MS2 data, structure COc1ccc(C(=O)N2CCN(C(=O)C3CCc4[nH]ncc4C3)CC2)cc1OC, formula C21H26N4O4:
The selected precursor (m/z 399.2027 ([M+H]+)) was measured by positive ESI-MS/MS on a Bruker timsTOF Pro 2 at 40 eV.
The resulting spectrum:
165.0554[100%]
121.0767[16%]
137.0602[6%]
